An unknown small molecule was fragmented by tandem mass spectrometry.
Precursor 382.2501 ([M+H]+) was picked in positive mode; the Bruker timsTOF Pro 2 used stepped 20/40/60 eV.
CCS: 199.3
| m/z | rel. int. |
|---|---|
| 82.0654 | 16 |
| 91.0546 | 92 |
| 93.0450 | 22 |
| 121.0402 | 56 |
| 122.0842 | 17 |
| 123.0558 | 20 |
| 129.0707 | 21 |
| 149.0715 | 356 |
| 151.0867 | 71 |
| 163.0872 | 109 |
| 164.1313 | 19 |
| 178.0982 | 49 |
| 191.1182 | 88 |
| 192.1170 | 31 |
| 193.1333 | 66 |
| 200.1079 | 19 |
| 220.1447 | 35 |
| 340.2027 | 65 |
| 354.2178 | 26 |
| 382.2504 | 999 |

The [M+H]+ assignment implies a neutral mass of 382.2501 - 1.0073 = 381.2428 Da.
formula_candidates=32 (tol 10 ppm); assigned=C23H31N3O2; error=+3.1 ppm; rdbe=10
Formulas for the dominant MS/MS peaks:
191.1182 C11H15N2O+, loss of C12H17NO
163.0872 C9H11N2O+, loss of C14H21NO
151.0867 C8H11N2O+, loss of C15H21NO
149.0715 C8H9N2O+, loss of C15H23NO
91.0546 C7H7+, loss of C16H25N3O2
Identified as (1-{6-[ethyl(propyl)amino]pyridine-3-carbonyl}-3-phenylpiperidin-3-yl)methanol (C23H31N3O2); SMILES: CCCN(CC)c1ccc(C(=O)N2CCCC(CO)(c3ccccc3)C2)cn1
Stereo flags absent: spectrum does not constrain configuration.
